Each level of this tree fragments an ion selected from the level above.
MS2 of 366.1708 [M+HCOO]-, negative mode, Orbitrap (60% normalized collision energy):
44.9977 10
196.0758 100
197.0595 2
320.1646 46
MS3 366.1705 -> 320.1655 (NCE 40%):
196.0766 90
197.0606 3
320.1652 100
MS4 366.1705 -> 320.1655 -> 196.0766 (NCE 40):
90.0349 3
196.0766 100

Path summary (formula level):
C22H24NO4- -(CH2O2)-> C21H22NO2- -(C8H12O)-> C13H10NO-
What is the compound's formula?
C21H23NO2
Structure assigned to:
N-(4-benzoylphenyl)-3-cyclopentylpropanamide
Structure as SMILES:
O=C(CCC1CCCC1)Nc1ccc(C(=O)c2ccccc2)cc1
